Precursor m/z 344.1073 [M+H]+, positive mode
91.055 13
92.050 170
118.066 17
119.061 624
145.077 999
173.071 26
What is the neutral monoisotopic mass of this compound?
343.0991
Possible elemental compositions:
C12H12F3N7O2 (-1.3 ppm), C17H17N3O3S (+2.8 ppm), C11H20Cl2FN5O2 (+6.5 ppm), C14H13N7O4 (-8.4 ppm); 80 CHNOPSFCl formulas within 10 ppm
State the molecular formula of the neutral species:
C17H17N3O3S
Fragmentation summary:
145.077 C9H9N2+; 119.061 C7H7N2+; 92.050 C6H6N+
Best-matching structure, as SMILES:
Cc1cccn2cc(CC(=O)Nc3ccccc3S(C)(=O)=O)nc12
What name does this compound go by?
N-(2-methanesulfonylphenyl)-2-{8-methylimidazo[1,2-a]pyridin-2-yl}acetamide
MS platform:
Bruker timsTOF Pro 2
Collision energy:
60 eV
CCS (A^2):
177.0
